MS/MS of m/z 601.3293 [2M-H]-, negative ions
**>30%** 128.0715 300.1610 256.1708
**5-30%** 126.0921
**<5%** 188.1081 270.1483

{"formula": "C18H23NO3", "fragments": "300.1610 C18H22NO3-, 270.1483 C17H20NO2-, 256.1708 C17H22NO-, 188.1081 C12H14NO-, 128.0715 C6H10NO2-, 126.0921 C7H12NO-", "smiles": "CC1(C(=O)O)CCN(C(=O)CC2CCc3ccccc3C2)C1", "instrument": "Bruker timsTOF Pro 2", "collision_energy": "60 eV", "ccs": "243.5"}
